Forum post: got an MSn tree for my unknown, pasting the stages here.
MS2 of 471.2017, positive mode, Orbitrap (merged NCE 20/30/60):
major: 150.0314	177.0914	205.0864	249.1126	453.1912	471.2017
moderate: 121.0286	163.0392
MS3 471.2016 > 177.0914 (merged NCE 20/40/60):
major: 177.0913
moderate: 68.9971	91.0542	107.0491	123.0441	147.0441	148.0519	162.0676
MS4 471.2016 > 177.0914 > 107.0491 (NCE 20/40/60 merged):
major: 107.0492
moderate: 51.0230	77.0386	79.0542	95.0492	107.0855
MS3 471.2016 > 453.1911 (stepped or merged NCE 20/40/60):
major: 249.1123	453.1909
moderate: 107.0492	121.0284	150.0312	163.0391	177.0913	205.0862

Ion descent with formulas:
C26H31O8+ -(C15H18O6)-> C11H13O2+
C26H31O8+ -(H2O)-> C26H29O7+
Adduct: [M+H]+
Formula: C26H30O8
Smiles: CCCCCc1cc2cc(O)cc(Oc3c(O)cc(O)c(C(=O)O)c3CCCCC)c2c(=O)o1
